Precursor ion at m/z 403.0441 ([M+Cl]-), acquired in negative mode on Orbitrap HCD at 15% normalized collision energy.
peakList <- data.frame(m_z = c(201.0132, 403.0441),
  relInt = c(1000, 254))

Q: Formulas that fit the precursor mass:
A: C12H21ClN4O3S2 (+0.9 ppm), C15H14F2N4O3S (-2.1 ppm), C17H15ClF2N2O3 (+2.1 ppm), C8H20ClF2N6O2PS (-4.3 ppm); 75 CHNOPSFCl formulas within 5 ppm
Q: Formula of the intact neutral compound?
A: C15H14F2N4O3S
Q: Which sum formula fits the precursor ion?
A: C15H14ClF2N4O3S-
Q: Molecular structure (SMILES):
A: O=S1(=O)N(C)c2ccc(F)cc2N1CCNC(=O)c1ccncc1F
